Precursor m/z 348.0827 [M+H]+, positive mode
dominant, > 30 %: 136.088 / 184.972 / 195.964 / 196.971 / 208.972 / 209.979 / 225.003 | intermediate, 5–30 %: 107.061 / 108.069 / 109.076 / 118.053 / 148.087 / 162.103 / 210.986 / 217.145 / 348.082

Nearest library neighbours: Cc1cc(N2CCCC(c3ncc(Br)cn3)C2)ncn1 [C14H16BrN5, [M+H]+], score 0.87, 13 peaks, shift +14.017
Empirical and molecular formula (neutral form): C15H18BrN5
Which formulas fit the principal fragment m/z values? 225.003 C9H10BrN2+, 210.986 C8H8BrN2+, 209.979 C8H7BrN2+, 208.972 C8H6BrN2+, 196.971 C7H6BrN2+, 195.964 C7H5BrN2+, 184.972 C6H6BrN2+, 136.088 C7H10N3+
Degrees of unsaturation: 9
What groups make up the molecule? piperidine; pyrimidine; aryl bromide
Give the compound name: 4-[3-(5-bromopyrimidin-2-yl)piperidin-1-yl]-6-ethylpyrimidine
Q: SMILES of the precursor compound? CCc1cc(N2CCCC(c3ncc(Br)cn3)C2)ncn1
Which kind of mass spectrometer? Bruker timsTOF Pro 2
Collision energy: 60 eV
CCS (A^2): 174.8
